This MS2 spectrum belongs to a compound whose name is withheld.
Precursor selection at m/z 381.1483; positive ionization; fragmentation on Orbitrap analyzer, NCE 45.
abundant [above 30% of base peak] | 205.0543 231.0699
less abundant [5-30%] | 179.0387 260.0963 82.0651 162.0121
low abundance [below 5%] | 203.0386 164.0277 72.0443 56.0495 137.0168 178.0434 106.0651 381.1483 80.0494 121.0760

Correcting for [M+H]+, the parent compound comes out at 381.1483 - 1.0073 = 380.1410 Da.
formula_candidates=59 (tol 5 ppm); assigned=C19H20N6OS; error=-2.4 ppm; rdbe=13
Given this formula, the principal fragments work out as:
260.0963 C12H14N5S+, loss of C7H7NO
231.0699 C11H11N4S+, loss of C8H10N2O
205.0543 C9H9N4S+, loss of C10H12N2O
203.0386 C9H7N4S+, loss of C10H14N2O
179.0387 C7H7N4S+, loss of C12H14N2O
162.0121 C7H4N3S+, loss of C12H17N3O
82.0651 C5H8N+, loss of C14H13N5OS
Cleavage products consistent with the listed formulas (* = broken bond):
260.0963 *CN1CCN(c2ccnc(-c3nccs3)n2)CC1
231.0699 *CCN(CC*)c1ccnc(-c2nccs2)n1
179.0387 *N(*)c1ccnc(-c2nccs2)n1
162.0121 *c1ccnc(-c2nccs2)n1
It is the C19H20N6OS compound drawn as O=C(CN1CCN(c2ccnc(-c3nccs3)n2)CC1)Nc1ccccc1.
